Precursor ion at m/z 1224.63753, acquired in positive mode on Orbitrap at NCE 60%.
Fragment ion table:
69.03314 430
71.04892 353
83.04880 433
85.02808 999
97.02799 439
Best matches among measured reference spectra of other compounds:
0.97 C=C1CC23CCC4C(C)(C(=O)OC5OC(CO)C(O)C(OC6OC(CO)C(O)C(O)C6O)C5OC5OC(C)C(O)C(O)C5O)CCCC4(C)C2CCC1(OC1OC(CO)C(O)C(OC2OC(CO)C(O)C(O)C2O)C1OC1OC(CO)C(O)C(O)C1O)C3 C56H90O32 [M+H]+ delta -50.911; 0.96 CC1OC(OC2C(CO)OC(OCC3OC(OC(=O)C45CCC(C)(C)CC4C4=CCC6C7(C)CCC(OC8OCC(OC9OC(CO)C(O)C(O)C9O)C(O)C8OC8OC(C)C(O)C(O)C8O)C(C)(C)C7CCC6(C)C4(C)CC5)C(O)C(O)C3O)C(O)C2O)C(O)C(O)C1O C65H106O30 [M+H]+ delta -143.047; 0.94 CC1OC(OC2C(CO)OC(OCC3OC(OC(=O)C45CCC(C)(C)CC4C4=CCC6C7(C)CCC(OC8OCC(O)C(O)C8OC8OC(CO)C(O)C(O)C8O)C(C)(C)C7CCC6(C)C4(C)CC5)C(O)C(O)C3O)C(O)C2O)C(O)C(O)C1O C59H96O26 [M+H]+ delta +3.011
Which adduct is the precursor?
[M+NH4]+
What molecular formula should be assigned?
C58H94O26
Compound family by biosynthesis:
Terpenoids / Triterpenoids / Oleanane triterpenoids
Functional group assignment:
alcohol, glycoside, steroid-type tetracycle
What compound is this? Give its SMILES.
CC(C)=CC1CC(C)(O)C2C3CCC4C5(C)CCC(OC6OCC(O)C(OC7OC(COC8OC(CO)C(O)C(O)C8O)C(O)C(O)C7OC7OCC(O)C(O)C7O)C6OC6OC(C)C(O)C(O)C6O)C(C)(C)C5CCC4(C)C34COC2(C4)O1
Proposed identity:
Jujuboside A
